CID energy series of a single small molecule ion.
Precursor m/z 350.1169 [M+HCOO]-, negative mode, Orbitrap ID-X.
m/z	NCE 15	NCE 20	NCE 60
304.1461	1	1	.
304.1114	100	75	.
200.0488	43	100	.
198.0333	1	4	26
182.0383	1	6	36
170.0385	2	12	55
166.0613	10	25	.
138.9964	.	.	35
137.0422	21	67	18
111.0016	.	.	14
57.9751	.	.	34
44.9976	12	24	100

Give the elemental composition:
C15H19N3O2S
Which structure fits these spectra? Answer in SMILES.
CNC(=O)Cn1c(CO)cnc1SCc1ccccc1C
